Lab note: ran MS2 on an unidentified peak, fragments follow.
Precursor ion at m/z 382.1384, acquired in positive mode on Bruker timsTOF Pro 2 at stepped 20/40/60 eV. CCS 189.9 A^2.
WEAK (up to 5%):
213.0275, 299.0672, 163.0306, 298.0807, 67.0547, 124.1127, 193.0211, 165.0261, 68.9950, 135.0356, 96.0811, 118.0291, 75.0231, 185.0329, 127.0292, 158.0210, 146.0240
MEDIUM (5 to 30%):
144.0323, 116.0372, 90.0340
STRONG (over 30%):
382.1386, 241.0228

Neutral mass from [M+H]+: 382.1384 - 1.0073 = 381.1311 Da.
formula_candidates=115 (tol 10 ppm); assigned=C18H18F3N3O3; error=+2.9 ppm; rdbe=10
The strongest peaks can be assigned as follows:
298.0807 C13H11F3N3O2+, loss of C5H8O
241.0228 C10H4F3N2O2+, loss of C8H15NO
213.0275 C9H4F3N2O+, loss of C9H15NO2
144.0323 C8H4N2O+, loss of C10H15F3NO2
116.0372 C7H4N2+, loss of C11H15F3NO3
90.0340 C6H4N+, loss of C12H15F3N2O3
67.0547 C5H7+, loss of C13H12F3N3O3
Fragment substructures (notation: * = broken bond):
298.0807 *CCCN(*)C(=O)c1ccc(-c2noc(C(F)(F)F)n2)cc1
241.0228 *C(=O)c1ccc(-c2noc(C(F)(F)F)n2)cc1
213.0275 *c1ccc(-c2noc(C(F)(F)F)n2)cc1
144.0323 *c1ccc(-c2noc(*)n2)cc1
What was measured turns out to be O=C(c1ccc(-c2noc(C(F)(F)F)n2)cc1)N1CCCOC2CCCC21, i.e. C18H18F3N3O3.
